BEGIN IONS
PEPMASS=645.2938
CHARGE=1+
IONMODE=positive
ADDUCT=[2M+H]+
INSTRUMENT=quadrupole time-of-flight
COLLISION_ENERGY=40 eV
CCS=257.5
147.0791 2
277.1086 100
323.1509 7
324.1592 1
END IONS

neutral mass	322.1430
precursor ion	C36H37N8O4+
fragments	323.1509 C18H19N4O2+; 277.1086 C16H13N4O+
formula	C18H18N4O2
rdbe	12
groups	amide, benzene ring
smiles	CCOCc1cccc(NC(=O)c2ncn(-c3ccccc3)n2)c1
